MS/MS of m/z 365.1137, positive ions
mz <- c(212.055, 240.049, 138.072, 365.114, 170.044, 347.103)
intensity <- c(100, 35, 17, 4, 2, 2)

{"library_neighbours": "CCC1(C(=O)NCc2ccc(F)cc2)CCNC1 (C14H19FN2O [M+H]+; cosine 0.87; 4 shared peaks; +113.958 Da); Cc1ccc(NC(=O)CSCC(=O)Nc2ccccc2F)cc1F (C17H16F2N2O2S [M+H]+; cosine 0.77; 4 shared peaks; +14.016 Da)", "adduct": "[M+H]+", "neutral_mass": "364.1057", "candidate_formulas": "C18H18F2N2O2S (+2.0 ppm), C8H16F4N8O2S (+3.1 ppm), C13H18F6N2OS (+5.5 ppm), C12H27Cl2N2O4P (-5.8 ppm), C17H26ClFOS2 (-9.2 ppm); 132 CHNOPSFCl formulas within 10 ppm", "formula": "C18H18F2N2O2S", "fragments": "240.049 C11H11FNO2S+", "rdbe": "10", "smiles": "Cc1ccc(NC(=O)CSCC(=O)Nc2ccc(C)c(F)c2)cc1F", "name": "N-(3-fluoro-4-methylphenyl)-2-({[(3-fluoro-4-methylphenyl)carbamoyl]methyl}sulfanyl)acetamide", "instrument": "Bruker timsTOF Pro 2", "collision_energy": "20 eV", "ccs": "191.8"}
